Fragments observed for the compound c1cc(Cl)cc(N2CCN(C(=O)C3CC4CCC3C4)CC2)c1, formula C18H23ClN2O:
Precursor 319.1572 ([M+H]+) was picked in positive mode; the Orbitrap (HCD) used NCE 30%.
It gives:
+++, 30-100%	95.0851	197.0839
++, 5-30%	123.0800
+, 0-5%	319.1574
